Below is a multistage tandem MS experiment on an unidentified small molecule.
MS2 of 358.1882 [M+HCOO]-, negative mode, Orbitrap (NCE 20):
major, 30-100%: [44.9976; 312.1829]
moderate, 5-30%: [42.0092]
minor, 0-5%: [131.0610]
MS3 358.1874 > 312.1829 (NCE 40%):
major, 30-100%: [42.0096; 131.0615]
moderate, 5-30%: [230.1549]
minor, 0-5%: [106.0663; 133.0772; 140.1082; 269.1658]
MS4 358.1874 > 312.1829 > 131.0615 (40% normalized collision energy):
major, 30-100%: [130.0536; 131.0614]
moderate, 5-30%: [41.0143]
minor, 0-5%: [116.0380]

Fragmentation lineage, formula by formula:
C18H24N5O3- -(CH2O2)-> C17H22N5O-
Formula	C17H23N5O
Smiles	c1cc(-n2nnnc2CNC(=O)CCC2CCCC2)ccc1C
